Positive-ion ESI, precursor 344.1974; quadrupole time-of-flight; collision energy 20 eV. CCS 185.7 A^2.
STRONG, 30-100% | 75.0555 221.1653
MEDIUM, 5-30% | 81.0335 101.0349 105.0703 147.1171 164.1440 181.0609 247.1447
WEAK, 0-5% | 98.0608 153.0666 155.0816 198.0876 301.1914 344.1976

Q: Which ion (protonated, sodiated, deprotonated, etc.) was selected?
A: [M+H]+
Q: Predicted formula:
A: C19H25N3O3
Q: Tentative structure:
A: Cc1ccccc1CC(C)(C)NC(=O)CNC(=O)NCc1ccco1
